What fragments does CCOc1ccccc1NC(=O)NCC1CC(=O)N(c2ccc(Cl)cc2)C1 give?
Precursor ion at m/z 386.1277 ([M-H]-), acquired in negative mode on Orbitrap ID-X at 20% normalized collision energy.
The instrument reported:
    m/z (Th)    intensity        label
======================================
     41.9980          129         CNO-
    108.0451          232      C6H6NO-
    136.0764          160     C8H10NO-
    223.0645          999 C11H12ClN2O-
    249.0436           48 C12H10ClN2O2-
